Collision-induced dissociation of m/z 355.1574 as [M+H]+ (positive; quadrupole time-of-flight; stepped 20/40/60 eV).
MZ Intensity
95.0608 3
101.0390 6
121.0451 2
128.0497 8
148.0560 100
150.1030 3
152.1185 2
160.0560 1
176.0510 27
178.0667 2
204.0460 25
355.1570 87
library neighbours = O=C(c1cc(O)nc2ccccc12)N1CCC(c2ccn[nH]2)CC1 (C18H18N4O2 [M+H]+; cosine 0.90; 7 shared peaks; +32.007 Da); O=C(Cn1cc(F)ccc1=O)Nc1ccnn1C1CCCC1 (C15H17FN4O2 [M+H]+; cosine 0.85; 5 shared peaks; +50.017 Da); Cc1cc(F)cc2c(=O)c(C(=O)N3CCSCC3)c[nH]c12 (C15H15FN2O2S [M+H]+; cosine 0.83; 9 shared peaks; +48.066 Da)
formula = C19H19FN4O2
precursor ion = C19H20FN4O2+
fragments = 204.0460 C11H7FNO2+, 176.0510 C10H7FNO+, 150.1030 C8H12N3+, 148.0560 C9H7FN+, 128.0497 C9H6N+, 95.0608 C5H7N2+
smiles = Cc1cc(F)c2nc(O)cc(C(=O)N3CCC(c4ccn[nH]4)CC3)c2c1
name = 8-fluoro-6-methyl-4-[4-(1H-pyrazol-5-yl)piperidine-1-carbonyl]quinolin-2-ol
